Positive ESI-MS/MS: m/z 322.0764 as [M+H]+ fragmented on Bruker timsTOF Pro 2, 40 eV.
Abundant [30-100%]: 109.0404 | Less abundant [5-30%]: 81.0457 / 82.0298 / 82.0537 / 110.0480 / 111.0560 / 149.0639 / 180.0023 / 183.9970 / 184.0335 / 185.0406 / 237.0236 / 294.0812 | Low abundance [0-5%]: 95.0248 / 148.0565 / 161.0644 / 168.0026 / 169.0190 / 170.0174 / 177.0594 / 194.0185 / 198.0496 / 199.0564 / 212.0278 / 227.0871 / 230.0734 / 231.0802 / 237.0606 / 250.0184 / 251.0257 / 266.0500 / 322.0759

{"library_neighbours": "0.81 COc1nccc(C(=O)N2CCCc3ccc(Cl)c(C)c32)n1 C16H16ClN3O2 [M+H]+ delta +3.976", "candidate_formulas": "C16H11N5OS (+2.2 ppm), C15H13ClFN3O2 (+3.4 ppm), C13H7N9O2 (-9.8 ppm); 70 CHNOPSFCl formulas within 10 ppm", "formula": "C15H13ClFN3O2", "fragments": "294.0812 C14H14ClFN3O+; 266.0500 C12H10ClFN3O+; 184.0335 C9H8ClFN+; 183.9970 C8H4ClFNO+; 180.0023 C9H4ClFN+; 149.0639 C9H8FN+; 82.0537 C4H6N2+", "rdbe": "10", "name": "7-chloro-8-fluoro-1-(2-methoxypyrimidine-4-carbonyl)-1,2,3,4-tetrahydroquinoline", "smiles": "n1c(C(=O)N2CCCc3ccc(Cl)c(F)c32)ccnc1OC"}
